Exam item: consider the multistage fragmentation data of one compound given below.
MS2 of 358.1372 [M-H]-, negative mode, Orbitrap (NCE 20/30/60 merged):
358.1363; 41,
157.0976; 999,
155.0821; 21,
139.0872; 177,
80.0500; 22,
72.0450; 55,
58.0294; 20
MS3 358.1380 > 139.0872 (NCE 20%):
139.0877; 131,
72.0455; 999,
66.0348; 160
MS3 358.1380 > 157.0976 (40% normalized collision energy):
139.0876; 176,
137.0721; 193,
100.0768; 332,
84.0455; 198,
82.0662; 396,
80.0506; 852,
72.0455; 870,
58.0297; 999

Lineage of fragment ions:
C16H19F3N3O3- -(C9H8F3NO2)-> C7H11N2O-
C16H19F3N3O3- -(C9H6F3NO)-> C7H13N2O2-
formula: C16H20F3N3O3
smiles: CNC(=O)CC1CN(C(=O)NCc2cccc(C(F)(F)F)c2)CC1O
